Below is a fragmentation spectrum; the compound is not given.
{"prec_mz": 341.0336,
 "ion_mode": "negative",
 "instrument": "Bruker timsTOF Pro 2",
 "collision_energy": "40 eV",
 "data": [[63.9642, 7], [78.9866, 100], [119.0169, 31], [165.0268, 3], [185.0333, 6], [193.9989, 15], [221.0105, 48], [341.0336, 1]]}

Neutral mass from [M-H]-: 341.0336 + 1.0073 = 342.0409 Da.
Note: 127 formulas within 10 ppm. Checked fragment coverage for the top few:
C10H10F4N4O3S -0.3 ppm, 100%
C10H11ClN8O2S -1.6 ppm, 100%
C12H14ClF3N2O2S -2.3 ppm, 100%
C9H15ClN4O6S +2.3 ppm, 100%
C13H9F3N4O2S +3.1 ppm, 100%
Although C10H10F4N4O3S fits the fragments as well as C12H14ClF3N2O2S does, the formula is C12H14ClF3N2O2S (-2.3 ppm, RDBE 5).
Main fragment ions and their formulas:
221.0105 C8H5ClF3N2-, loss of C4H8O2S
193.9989 C7H4ClF3N-, loss of C5H9NO2S
185.0333 C8H4F3N2-, loss of C4H9ClO2S
165.0268 C8H3F2N2-, loss of C4H10ClFO2S
119.0169 C4H7O2S-, loss of C8H6ClF3N2
78.9866 CH3O2S-, loss of C11H10ClF3N2
63.9642 O2S-, loss of C12H13ClF3N2
Bond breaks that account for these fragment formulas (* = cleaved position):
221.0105 *C(C)Nc1ncc(C(F)(F)F)cc1Cl
185.0333 *c1cc(C(F)(F)F)cnc1NC(*)C
119.0169 *C1(S(C)(=O)=O)CC1
78.9866 *S(C)(=O)=O
Final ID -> CC(Nc1ncc(C(F)(F)F)cc1Cl)C1(S(C)(=O)=O)CC1 | C12H14ClF3N2O2S
